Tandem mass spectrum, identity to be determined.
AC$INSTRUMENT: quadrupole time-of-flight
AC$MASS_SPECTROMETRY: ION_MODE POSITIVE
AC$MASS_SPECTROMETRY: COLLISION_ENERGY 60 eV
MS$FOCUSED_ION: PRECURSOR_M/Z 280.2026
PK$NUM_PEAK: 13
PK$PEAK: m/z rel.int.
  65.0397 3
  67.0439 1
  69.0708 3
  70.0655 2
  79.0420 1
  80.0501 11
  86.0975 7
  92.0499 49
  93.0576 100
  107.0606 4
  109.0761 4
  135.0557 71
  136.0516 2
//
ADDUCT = [M+H]+
FORMULA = C15H25N3O2
SMILES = COCCC(NC(=O)NCc1cccnc1)C(C)(C)C
